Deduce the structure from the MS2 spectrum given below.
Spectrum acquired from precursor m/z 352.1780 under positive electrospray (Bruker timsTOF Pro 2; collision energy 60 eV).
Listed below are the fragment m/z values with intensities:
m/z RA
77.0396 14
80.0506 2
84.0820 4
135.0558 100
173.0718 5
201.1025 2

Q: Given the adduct [M+H]+, what is the neutral mass? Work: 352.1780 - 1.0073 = 351.1707 Da.
37 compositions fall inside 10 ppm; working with C19H21N5O2 (+3.4 ppm; RDBE 12).
Assigned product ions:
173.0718 C10H9N2O+, loss of C9H13N3O
135.0558 C7H7N2O+, loss of C12H15N3O
84.0820 C5H10N+, loss of C14H12N4O2; tetrahydropyridinium (piperidine type)
77.0396 C6H5+, loss of C13H17N5O2; phenyl
Candidate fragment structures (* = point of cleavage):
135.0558 *C(=O)c1n[nH]c2c1CCC2
84.0820 *C1CCN(*)CC1
Matched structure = 1-(1-{1H,4H,5H,6H-cyclopenta[c]pyrazole-3-carbonyl}piperidin-4-yl)-2,3-dihydro-1H-1,3-benzodiazol-2-one, C19H21N5O2, c1cccc2[nH]c(=O)n(C3CCN(C(=O)c4n[nH]c5c4CCC5)CC3)c12
